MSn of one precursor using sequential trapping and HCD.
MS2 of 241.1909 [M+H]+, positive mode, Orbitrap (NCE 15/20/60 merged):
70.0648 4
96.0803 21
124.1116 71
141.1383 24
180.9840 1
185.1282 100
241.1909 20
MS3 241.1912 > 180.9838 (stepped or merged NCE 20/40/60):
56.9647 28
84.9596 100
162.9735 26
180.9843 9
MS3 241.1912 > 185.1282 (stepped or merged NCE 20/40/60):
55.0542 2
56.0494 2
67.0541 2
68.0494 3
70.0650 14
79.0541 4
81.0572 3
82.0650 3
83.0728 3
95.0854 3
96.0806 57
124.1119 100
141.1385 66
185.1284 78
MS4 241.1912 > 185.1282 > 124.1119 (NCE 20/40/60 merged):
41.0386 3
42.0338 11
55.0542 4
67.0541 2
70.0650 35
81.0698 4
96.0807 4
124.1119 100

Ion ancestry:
C13H25N2O2+ -(C4H8)-> C9H17N2O2+ -(CH3NO2)-> C8H14N+
1. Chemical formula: C13H24N2O2
2. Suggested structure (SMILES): CC(C)(C)OC(=O)N1CCCC12CCCNC2
